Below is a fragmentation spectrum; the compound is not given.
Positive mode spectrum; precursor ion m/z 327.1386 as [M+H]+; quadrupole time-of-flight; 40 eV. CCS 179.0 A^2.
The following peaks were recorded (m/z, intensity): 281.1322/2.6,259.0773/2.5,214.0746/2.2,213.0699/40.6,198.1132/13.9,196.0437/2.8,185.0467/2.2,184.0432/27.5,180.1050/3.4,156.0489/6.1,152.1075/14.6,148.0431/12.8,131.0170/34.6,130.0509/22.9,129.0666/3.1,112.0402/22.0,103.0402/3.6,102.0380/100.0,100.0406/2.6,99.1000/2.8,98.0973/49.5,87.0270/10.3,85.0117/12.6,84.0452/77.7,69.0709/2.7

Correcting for [M+H]+, the parent compound comes out at 327.1386 - 1.0073 = 326.1313 Da.
Q: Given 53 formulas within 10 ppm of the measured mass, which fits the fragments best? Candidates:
C15H22N2O4S +4.0 ppm, 98%
C10H23ClN6O2S +6.6 ppm, 92%
C9H23N6O3PS +7.1 ppm, 98%
C10H20F2N6O2S -7.1 ppm, 97%
Coverage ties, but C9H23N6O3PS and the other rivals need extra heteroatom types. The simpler C15H22N2O4S is right (+4.0 ppm; RDBE 6).
Sub-formulas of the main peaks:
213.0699 C9H13N2O2S+, loss of C6H10O2
131.0170 C5H7O2S+, loss of C10H16N2O2
102.0380 C4H8NS+, loss of C11H15NO4
98.0973 C6H12N+, loss of C9H11NO4S
84.0452 C4H6NO+, loss of C11H17NO3S
With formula C15H22N2O4S, the structure that explains the spectrum is O=C(NC1(C(=O)O)CCSC1)C1CC(=O)N(C2CCCC2)C1.
